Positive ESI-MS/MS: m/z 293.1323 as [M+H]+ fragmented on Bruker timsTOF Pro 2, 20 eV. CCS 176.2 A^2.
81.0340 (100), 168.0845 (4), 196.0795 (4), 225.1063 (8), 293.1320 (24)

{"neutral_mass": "292.1245", "formula": "C15H20N2O2S", "precursor_ion": "C15H21N2O2S+", "fragments": "225.1063 C11H17N2OS+, 196.0795 C10H14NOS+, 81.0340 C5H5O+", "smiles": "CC(C)CCc1csc(CC(=O)NCc2ccco2)n1", "name": "N-[(furan-2-yl)methyl]-2-[4-(3-methylbutyl)-1,3-thiazol-2-yl]acetamide"}
